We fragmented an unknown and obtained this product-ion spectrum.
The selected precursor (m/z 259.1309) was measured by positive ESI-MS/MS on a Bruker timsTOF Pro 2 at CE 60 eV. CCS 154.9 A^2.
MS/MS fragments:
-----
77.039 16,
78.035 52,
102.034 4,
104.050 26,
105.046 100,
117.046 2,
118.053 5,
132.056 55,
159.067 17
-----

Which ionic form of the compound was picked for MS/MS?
[M+H]+
Fragment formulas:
132.056 C7H6N3+; 105.046 C6H5N2+; 78.035 C5H4N+
What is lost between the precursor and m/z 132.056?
C5H9N3O
Elemental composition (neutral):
C12H14N6O
Key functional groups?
urea; pyridine
Which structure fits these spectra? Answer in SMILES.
O=C(NCc1cccnc1-n1cncn1)NC1CC1
